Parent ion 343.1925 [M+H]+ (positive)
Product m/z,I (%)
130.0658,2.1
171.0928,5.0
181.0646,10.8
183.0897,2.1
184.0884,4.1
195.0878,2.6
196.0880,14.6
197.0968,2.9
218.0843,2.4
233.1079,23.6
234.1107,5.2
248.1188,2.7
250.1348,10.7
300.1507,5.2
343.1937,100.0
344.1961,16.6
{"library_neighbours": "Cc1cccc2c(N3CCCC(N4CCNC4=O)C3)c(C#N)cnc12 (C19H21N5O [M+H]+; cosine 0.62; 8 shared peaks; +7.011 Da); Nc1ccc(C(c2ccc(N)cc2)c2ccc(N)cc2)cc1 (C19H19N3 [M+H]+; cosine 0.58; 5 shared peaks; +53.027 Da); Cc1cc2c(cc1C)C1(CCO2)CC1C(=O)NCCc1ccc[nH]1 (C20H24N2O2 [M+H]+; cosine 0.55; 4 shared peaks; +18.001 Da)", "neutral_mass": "342.1844", "formula": "C22H22N4", "fragments": "300.1507 C20H18N3+; 250.1348 C16H16N3+; 233.1079 C16H13N2+; 196.0880 C12H10N3+; 184.0884 C11H10N3+; 181.0646 C11H7N3+; 171.0928 C11H11N2+", "groups": "nitrile, benzene ring, pyridine, piperidine", "smiles": "Cc1ccc2ncc(C#N)c(N3CCC(Cc4cccnc4)CC3)c2c1", "instrument": "Bruker timsTOF Pro 2", "collision_energy": "20/40/60 eV combined", "ccs": "189.3"}
